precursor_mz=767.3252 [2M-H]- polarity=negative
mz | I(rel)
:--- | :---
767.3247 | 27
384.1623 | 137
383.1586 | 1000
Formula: C19H23F3N2O3
Precursor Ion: C38H45F6N4O6-
Fragments: 383.1586 C19H22F3N2O3-
Instrument: Bruker timsTOF Pro 2
Collision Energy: 20 eV
Ccs: 261.8
